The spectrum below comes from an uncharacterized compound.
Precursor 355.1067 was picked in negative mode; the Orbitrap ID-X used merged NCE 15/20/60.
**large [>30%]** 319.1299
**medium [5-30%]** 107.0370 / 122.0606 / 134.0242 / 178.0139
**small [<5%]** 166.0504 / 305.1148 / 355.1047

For [M+Cl]- the neutral molecule weighs 355.1067 - 34.9694 = 320.1373.
Neutral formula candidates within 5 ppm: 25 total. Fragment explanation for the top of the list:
C16H20N2O5 +0.2 ppm, 100%
C9H20N8O3S -1.9 ppm, 100%
C11H21ClN6O3 +2.9 ppm, 100%
C10H21N6O4P +3.5 ppm, 100%
C17H16N6O -3.9 ppm, 94%
Result: C16H20N2O5 (+0.2 ppm, RDBE 8). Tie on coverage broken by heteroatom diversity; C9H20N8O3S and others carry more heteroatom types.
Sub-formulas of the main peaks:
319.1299 C16H19N2O5-, loss of hydrogen chloride (ClH)
305.1148 C15H17N2O5-, loss of CH3Cl
178.0139 C8H4NO4-, loss of C8H16ClNO
166.0504 C8H8NO3-, loss of C8H12ClNO2
134.0242 C7H4NO2-, loss of C9H16ClNO3
122.0606 C7H8NO-, loss of C9H12ClNO4
Q: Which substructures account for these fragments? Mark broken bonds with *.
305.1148 *Oc1cc(NC(=O)CN2CCCCCC2=O)ccc1C(=O)O
178.0139 *Oc1cc(NC(*)=O)ccc1C(=O)O
166.0504 *Nc1ccc(C(=O)O)c(OC)c1
134.0242 *Nc1ccc(C(=O)O)c(*)c1
All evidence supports C16H20N2O5 with the connectivity COc1cc(NC(=O)CN2CCCCCC2=O)ccc1C(=O)O.
